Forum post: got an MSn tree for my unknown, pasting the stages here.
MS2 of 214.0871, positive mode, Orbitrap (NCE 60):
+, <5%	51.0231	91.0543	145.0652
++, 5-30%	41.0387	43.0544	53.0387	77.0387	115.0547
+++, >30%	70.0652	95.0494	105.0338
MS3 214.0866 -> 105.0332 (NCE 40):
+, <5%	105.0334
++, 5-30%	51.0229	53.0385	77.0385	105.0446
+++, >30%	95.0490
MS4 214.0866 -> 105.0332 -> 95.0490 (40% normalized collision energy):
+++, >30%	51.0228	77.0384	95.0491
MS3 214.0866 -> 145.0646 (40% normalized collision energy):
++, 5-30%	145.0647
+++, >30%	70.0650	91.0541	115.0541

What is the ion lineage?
C13H12NO2+ -(C6H7NO)-> C7H5O+
C13H12NO2+ -(C3H3NO)-> C10H9O+
adduct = [M+H-H2O]+
formula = C13H13NO3
smiles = O=C(c1ccccc1)N1CC2CC1(C(=O)O)C2
